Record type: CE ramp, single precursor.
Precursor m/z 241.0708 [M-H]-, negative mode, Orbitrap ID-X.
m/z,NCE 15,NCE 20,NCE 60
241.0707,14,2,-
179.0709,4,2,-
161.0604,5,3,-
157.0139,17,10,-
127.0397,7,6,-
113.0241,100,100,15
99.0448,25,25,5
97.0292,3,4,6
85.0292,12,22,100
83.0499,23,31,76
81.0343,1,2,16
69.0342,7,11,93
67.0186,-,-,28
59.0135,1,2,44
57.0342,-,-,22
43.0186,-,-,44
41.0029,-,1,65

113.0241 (C5H5O3-) is most intense at low collision energy but is overtaken by 85.0292 (C4H5O2-) at high collision energy.
1. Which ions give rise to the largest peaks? 157.0139 C6H5O5-; 113.0241 C5H5O3-; 99.0448 C5H7O2-; 85.0292 C4H5O2-; 83.0499 C5H7O-; 81.0343 C5H5O-; 69.0342 C4H5O-; 67.0186 C4H3O-
2. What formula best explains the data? C11H14O6
3. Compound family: Organoheterocyclic compounds > Dihydrofurans > Furanones
4. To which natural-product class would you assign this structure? Polyketides; Cyclic polyketides
5. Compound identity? Massarilactone D
6. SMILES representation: CC=CC1OC2=C(C(=O)OC2(C)O)C(O)C1O
7. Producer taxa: Carpobrotus edulis
